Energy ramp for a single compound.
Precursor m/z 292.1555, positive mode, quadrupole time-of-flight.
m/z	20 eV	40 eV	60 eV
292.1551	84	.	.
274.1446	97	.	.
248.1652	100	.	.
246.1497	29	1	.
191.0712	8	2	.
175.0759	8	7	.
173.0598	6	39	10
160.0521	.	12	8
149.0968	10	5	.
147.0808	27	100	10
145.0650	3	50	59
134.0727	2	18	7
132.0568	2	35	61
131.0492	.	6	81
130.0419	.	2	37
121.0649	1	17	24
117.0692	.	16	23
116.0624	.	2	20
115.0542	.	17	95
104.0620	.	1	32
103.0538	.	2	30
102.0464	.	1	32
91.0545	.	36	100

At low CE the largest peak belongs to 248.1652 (C15H22NO2+); by high CE, 91.0545 (C7H7+) is largest.
Q: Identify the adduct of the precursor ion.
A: [M+H]+
Q: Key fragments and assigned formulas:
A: 274.1446 C16H20NO3+; 248.1652 C15H22NO2+; 246.1497 C15H20NO2+; 173.0598 C11H9O2+; 160.0521 C10H8O2+; 147.0808 C10H11O+; 145.0650 C10H9O+; 134.0727 C9H10O+
Q: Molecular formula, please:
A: C16H21NO4
Q: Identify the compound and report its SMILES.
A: c1cc(OC)ccc1C1C(C(=O)O)CC(=O)N1CCCC
